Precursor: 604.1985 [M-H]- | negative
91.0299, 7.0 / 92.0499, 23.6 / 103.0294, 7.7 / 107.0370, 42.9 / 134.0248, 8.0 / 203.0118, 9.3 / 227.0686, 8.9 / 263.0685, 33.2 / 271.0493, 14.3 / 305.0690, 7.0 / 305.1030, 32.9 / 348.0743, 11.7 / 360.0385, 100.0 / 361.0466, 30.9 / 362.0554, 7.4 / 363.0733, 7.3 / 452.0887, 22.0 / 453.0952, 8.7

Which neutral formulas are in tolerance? C22H38Cl2F5N3O6 (0.0 ppm), C32H27F4N5O3 (+1.3 ppm), C28H33ClF5N3O4 (-3.6 ppm); 341 CHNOPSFCl formulas within 5 ppm
What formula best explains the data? C32H27F4N5O3
Please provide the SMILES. c1cc(OCC)ccc1-n1c(C(C)N(Cc2cccnc2)C(=O)Cc2ccc(F)c(C(F)(F)F)c2)nc2ncccc2c1=O
MS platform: Orbitrap ID-X
CE: NCE 60
